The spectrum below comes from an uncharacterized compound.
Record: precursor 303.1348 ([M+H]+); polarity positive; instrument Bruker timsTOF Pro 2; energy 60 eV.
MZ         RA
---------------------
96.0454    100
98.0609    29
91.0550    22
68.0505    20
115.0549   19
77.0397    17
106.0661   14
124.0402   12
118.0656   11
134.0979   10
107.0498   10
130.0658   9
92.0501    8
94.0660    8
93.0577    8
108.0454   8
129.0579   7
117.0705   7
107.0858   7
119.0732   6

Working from [M+H]+: M = 303.1348 - 1.0073 = 302.1275 Da.
For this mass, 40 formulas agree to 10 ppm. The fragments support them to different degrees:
C9H18N8O2S +0.6 ppm, 100%
C16H18N2O4 +2.9 ppm, 100%
C10H19N6O3P +6.3 ppm, 100%
Parsimony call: C16H18N2O4 (+2.9 ppm, RDBE 9) beats C9H18N8O2S, which covers the fragments equally but needs more heteroatom kinds.
What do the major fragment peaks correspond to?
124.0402 C6H6NO2+, loss of C10H13NO2
118.0656 C8H8N+, loss of C8H11NO4
115.0549 C9H7+, loss of C7H12N2O4
98.0609 C5H8NO+, loss of C11H11NO3
96.0454 C5H6NO+, loss of C11H13NO3
77.0397 C6H5+, loss of C10H14N2O4; phenyl
68.0505 C4H6N+, loss of C12H13NO4
Substructure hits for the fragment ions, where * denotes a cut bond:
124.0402 *C(=O)c1oc(C)nc1C
115.0549 *c1ccc(C(*)(C)C)cc1
98.0609 *c1oc(C)nc1C
96.0454 *c1oc(C)nc1C
Hit: 2-[4-(2,4-dimethyl-1,3-oxazole-5-amido)phenyl]-2-methylpropanoic acid, C16H18N2O4, Cc1nc(C)c(C(=O)Nc2ccc(C(C)(C)C(=O)O)cc2)o1
